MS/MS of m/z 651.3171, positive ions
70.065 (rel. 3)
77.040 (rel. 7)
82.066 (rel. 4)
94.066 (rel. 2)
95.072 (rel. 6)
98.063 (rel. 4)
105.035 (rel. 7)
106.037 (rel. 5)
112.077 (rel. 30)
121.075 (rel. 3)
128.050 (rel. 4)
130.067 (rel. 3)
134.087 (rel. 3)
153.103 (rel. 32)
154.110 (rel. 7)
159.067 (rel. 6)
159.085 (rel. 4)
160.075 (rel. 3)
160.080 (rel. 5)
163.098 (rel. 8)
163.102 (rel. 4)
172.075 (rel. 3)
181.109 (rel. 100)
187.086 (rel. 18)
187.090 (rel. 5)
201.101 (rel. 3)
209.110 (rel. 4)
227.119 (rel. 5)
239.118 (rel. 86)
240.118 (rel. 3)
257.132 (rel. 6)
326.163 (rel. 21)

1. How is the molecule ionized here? [2M+H]+
2. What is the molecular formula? C17H19N5O2
3. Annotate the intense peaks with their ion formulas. 326.163 C17H20N5O2+; 239.118 C15H15N2O+; 181.109 C8H13N4O+; 153.103 C8H13N2O+; 112.077 C6H10NO+
4. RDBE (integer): 11
5. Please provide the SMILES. n1nccn1CC1(O)CCN(Cc2cc(-c3ccccc3)on2)C1
6. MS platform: Bruker timsTOF Pro 2
7. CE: 60 eV
8. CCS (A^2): 242.5
